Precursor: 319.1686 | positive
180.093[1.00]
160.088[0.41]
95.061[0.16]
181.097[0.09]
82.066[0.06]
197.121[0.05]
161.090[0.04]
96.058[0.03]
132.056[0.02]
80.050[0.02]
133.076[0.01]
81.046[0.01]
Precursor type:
[M+H]+
Possible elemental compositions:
C15H19FN6O (+2.8 ppm), C15H27FN2S2 (+4.3 ppm), C14H26F4OS (-8.6 ppm); 33 CHNOPSFCl formulas within 10 ppm
Identify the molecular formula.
C15H19FN6O
Structure, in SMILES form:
Cn1cc(CC(=O)NCC2CC(F)CN2c2cccnn2)cn1
Instrument:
Bruker timsTOF Pro 2
CE:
40 eV
CCS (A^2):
173.8
